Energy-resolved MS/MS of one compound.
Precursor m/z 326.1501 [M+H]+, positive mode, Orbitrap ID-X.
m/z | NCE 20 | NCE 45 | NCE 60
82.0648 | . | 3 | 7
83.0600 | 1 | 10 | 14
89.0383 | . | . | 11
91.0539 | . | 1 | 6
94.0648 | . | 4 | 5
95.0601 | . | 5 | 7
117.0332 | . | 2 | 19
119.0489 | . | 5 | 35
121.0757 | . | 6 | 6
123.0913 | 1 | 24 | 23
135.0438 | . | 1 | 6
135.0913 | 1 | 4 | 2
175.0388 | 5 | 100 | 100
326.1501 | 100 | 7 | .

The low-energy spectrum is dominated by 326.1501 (C18H20N3O3+), the high-energy spectrum by 175.0388 (C10H7O3+).
Which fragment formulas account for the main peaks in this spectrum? 175.0388 C10H7O3+; 123.0913 C7H11N2+; 119.0489 C8H7O+; 117.0332 C8H5O+; 89.0383 C7H5+; 83.0600 C4H7N2+. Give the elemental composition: C18H19N3O3. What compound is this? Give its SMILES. COc1cccc2cc(C(=O)N3CC(Cn4ccnc4C)C3)oc12.
